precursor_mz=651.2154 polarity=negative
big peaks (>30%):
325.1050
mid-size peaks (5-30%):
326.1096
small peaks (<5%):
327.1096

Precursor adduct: [2M-H]-. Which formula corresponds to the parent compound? C15H14N6O3. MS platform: Bruker timsTOF Pro 2. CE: 20 eV.
